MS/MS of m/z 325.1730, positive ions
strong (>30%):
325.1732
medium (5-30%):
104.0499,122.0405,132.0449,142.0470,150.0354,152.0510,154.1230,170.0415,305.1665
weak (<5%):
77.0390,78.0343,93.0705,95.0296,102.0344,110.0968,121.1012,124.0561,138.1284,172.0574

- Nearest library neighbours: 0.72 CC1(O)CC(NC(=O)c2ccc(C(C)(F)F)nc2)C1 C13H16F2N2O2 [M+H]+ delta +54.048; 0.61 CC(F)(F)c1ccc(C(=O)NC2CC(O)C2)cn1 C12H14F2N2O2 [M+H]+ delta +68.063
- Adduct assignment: [M+H]+
- How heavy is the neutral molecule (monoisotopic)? 324.1649
- Formula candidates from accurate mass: C12H20N8O3 (-0.3 ppm), C17H22F2N2O2 (+2.4 ppm), C20H21FN2O (+6.0 ppm); 32 CHNOPSFCl formulas within 10 ppm
- Which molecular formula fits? C17H22F2N2O2
- Output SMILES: CC(F)(F)c1ccc(C(=O)N2CCCC3(CCOCC3)C2)cn1
- Instrument: Bruker timsTOF Pro 2
- CE: 20/40/60 eV combined
- CCS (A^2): 178.2
